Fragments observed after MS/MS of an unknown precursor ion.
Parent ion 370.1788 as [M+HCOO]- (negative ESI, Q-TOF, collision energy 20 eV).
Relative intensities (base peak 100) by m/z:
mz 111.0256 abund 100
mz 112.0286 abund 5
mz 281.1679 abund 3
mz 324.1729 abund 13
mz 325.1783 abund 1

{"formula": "C16H24FN3O3", "smiles": "CC(NC(N)=O)C(=O)NC(COc1ccccc1F)C(C)(C)C"}
